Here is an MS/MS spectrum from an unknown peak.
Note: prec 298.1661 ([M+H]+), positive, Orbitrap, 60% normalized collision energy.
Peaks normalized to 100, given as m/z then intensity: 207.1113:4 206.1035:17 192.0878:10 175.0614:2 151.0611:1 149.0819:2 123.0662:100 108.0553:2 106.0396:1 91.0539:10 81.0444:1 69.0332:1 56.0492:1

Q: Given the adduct [M+H]+, what is the neutral mass? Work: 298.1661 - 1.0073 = 297.1588 Da.
The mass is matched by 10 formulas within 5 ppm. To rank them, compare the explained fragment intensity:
C16H19N5O -0.5 ppm, 100%
C13H20FN5O2 -4.3 ppm, 99%
C16H27NS2 +1.1 ppm, 17%
C8H21ClFN9 -1.4 ppm, 16%
Consensus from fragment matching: C16H19N5O (-0.5 ppm error, RDBE 10).
Given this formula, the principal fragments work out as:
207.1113 C9H13N5O+, loss of C7H7
206.1035 C9H12N5O+, loss of toluene (C7H8)
192.0878 C8H10N5O+, loss of C8H10
123.0662 C5H7N4+, loss of C11H13NO
91.0539 C7H7+, loss of C9H13N5O; benzyl/tropylium
So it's Cn1ncc(-c2noc(C(C)(C)Cc3ccccc3)n2)c1N, which fits C16H19N5O.
